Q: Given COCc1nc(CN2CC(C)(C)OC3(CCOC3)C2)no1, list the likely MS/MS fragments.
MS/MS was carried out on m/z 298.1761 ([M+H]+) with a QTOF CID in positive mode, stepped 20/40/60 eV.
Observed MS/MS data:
strong (>30%): 98.0967 [C6H12N+] 184.1341 [C10H18NO2+]
medium (5-30%): 83.0492 [C5H7O+] 84.0808 [C5H10N+] 298.1770 [C14H24N3O4+]
weak (<5%): 70.0653 [C4H8N+] 86.0964 [C5H12N+] 100.1123 [C6H14N+] 128.1075 [C7H14NO+] 142.0867 [C7H12NO2+] 156.0777 [C6H10N3O2+] 209.1288 [C11H17N2O2+] 212.1404 [C10H18N3O2+] 226.1189 [C10H16N3O3+]
